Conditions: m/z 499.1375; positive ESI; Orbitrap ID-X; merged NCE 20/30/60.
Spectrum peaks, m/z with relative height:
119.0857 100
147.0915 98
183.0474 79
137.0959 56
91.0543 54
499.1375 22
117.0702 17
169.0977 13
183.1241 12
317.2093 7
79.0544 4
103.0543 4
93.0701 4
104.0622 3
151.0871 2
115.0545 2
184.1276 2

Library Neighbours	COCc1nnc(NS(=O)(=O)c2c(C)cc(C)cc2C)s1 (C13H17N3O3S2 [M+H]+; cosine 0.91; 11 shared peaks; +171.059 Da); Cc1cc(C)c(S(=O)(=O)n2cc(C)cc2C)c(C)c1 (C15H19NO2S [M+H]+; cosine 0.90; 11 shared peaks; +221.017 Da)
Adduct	[M+H]+
Formula	C25H26N2O5S2
Fragments	183.0474 C9H11O2S+, 119.0857 C9H11+, 117.0702 C9H9+, 103.0543 C8H7+
Rdbe	14
Smiles	Cc1cc(C)c(S(=O)(=O)n2c(=O)n(S(=O)(=O)c3cc(C)c(C)cc3C)c3ccccc32)cc1C
